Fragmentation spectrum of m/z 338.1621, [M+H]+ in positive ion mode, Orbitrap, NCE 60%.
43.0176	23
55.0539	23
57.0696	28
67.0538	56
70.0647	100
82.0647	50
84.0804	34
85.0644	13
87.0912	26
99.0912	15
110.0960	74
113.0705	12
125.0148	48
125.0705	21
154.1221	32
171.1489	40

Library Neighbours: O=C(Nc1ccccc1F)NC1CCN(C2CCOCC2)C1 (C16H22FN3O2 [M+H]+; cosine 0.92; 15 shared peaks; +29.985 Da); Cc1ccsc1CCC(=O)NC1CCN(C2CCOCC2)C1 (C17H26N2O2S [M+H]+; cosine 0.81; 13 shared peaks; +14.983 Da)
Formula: C17H24ClN3O2
Smiles: c1(Cl)ccc(CNC(=O)NC2CCN(C3CCOCC3)C2)cc1
